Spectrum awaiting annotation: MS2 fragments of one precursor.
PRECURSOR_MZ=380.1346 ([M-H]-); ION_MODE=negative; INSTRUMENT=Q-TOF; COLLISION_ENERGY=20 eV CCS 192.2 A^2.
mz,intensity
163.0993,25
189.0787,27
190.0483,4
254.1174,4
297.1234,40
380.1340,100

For [M-H]- the neutral molecule weighs 380.1346 + 1.0073 = 381.1419.
Accurate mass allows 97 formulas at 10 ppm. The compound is C17H18F3N5O2 (+1.6 ppm, 10 rings plus double bonds).
Proposed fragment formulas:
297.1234 C15H16F3N2O-, loss of C2HN3O
190.0483 C8H7F3NO-, loss of C9H10N4O
189.0787 C9H9N4O-, loss of C8H8F3NO
163.0993 C8H11N4-, loss of C9H6F3NO2
Our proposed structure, CC1=C(C(=O)Nc2ccc(OCC(F)(F)F)cc2)C(C)n2ncnc2N1C, matches the formula C17H18F3N5O2.
